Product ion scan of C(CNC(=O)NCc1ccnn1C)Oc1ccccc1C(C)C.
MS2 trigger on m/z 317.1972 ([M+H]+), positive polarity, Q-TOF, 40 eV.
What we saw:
strong (>30%): 95.0608 [C5H7N2+] 138.0669 [C6H8N3O+]
medium (5-30%): 83.0604 [C4H7N2+] 110.0717 [C5H8N3+]
weak (<5%): 123.0921
Ion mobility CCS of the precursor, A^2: 174.5
